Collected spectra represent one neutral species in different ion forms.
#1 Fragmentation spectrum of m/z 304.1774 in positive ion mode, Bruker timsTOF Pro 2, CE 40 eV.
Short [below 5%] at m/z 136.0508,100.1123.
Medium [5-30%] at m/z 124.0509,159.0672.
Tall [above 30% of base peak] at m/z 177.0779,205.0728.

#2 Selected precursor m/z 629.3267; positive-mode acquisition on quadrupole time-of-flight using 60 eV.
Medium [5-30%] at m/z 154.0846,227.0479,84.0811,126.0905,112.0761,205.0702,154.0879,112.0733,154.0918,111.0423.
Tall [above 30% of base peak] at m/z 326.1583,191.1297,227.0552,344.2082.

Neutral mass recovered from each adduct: 303.1701 from 304.1774 as [M+H]+; 303.1687 from 629.3267 as [2M+Na]+.
Question: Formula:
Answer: C15H21N5O2
Question: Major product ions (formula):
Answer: from the [2M+Na]+ precursor, 326.1583 C15H21N5NaO2+; 227.0552 C11H7N4O2+; 126.0905 C7H12NO+; 112.0761 C6H10NO+; 84.0811 C5H10N+
Question: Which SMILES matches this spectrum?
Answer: CCN(C(=O)CCc1nc2c(cnn2C)c(=O)[nH]1)C1CCC1
